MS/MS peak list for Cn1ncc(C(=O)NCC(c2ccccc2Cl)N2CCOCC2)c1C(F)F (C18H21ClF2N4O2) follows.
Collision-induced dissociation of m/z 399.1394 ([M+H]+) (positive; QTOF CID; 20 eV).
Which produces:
s (>30%): 159.037; 312.072 [C14H13ClF2N3O+]; 399.140 [C18H22ClF2N4O2+]
w (<5%): 292.066
